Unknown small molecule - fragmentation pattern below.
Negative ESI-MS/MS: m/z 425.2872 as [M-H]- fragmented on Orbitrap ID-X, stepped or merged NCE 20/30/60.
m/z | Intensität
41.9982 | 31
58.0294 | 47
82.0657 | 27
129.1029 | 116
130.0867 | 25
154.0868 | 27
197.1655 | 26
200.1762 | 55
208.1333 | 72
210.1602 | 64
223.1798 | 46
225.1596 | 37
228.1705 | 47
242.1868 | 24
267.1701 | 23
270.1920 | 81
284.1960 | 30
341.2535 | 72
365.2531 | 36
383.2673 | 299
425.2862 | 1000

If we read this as [M-H]-, the neutral should be 425.2872 + 1.0073 = 426.2945 Da.
Q: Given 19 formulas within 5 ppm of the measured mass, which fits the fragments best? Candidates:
C14H39N10O3P +0.1 ppm, 67%
C18H40F2N6OS -1.8 ppm, 55%
C19H41F2N4O2P +2.2 ppm, 64%
C20H38N6O4 -2.3 ppm, 75%
C18H37F3N6O2 +3.4 ppm, 64%
Formula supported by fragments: C20H38N6O4, -2.3 ppm, RDBE 5.
Sub-formulas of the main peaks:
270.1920 C12H24N5O2-, loss of C8H13NO2
210.1602 C11H20N3O-, loss of C9H17N3O3
208.1333 C12H18NO2-, loss of C8H19N5O2
200.1762 C10H22N3O-, loss of C10H15N3O3
129.1029 C6H13N2O-, loss of C14H24N4O3
Fragment-to-structure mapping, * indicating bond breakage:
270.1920 *NC(CC(C)C)C(=O)NC(C=O)CCCN=C(N)N
208.1333 *C(=O)C(CC(C)C)NC(=O)C(*)CC(C)C
Which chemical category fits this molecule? Amino acids, peptides, and analogues
Predominant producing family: Streptomycetaceae
Identified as Leupeptin (C20H38N6O4); SMILES: CC(=O)NC(CC(C)C)C(=O)NC(CC(C)C)C(=O)NC(C=O)CCCN=C(N)N
